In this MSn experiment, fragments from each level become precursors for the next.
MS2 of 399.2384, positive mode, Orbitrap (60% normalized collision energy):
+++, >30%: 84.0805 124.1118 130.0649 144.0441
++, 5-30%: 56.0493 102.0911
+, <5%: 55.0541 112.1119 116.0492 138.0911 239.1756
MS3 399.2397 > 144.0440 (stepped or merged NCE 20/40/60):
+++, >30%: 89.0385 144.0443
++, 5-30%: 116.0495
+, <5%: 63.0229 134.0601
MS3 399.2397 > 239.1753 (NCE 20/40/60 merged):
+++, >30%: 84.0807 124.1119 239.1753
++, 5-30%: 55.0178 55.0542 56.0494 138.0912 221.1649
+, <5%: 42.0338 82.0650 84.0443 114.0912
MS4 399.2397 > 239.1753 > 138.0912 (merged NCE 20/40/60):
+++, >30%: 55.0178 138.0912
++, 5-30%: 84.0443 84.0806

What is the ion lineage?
C22H31N4O3+ -(C13H25N3O2)-> C9H6NO+
C22H31N4O3+ -(C9H8N2O)-> C13H23N2O2+ -(C5H11NO)-> C8H12NO+
adduct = [M+H]+
formula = C22H30N4O3
smiles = C1CN(C(=O)CCNC(=O)c2cc3ccccc3[nH]2)CCC1N1CCC(C)(O)C1
